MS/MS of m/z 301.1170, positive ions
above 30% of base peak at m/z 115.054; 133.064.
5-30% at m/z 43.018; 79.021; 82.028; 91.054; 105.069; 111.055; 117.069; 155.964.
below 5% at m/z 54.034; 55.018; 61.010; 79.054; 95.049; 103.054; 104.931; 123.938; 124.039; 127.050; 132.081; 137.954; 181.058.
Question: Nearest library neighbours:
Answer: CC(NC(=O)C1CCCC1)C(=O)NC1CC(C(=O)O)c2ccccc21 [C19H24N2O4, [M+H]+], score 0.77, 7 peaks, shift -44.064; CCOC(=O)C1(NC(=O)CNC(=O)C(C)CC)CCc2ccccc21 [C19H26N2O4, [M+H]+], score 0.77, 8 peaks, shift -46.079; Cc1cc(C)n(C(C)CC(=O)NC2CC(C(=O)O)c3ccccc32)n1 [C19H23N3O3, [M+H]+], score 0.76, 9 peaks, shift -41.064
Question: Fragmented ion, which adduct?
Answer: [M+H]+
Question: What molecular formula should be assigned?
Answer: C16H16N2O4
Question: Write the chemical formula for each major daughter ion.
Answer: 133.064 C9H9O+, 115.054 C9H7+, 82.028 C4H4NO+
Question: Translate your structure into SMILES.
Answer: o1nc(C)c(C(=O)NC2(C(=O)O)CCc3ccccc32)c1C
Question: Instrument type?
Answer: Orbitrap ID-X
Question: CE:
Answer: 60% (normalized)
